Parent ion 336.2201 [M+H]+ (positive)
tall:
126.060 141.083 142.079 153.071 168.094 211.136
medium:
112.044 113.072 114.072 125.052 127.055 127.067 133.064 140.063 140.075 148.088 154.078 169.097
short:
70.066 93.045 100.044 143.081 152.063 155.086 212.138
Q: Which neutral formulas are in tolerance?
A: C17H26FN5O (+2.0 ppm), C16H31ClFN3O (-3.4 ppm), C17H34FNS2 (+3.4 ppm), C14H30FN5OS (-8.0 ppm); 15 CHNOPSFCl formulas within 10 ppm
Q: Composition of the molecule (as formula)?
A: C17H26FN5O
Q: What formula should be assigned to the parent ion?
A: C17H27FN5O+
Q: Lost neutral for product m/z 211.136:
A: C7H11NO
Q: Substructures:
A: urea; piperazine; pyrimidine; aryl fluoride
Q: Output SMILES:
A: CCc1ncnc(N2CCN(C(=O)NC3CCCCC3)CC2)c1F
Q: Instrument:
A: Bruker timsTOF Pro 2
Q: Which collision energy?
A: 60 eV
Q: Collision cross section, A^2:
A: 184.4
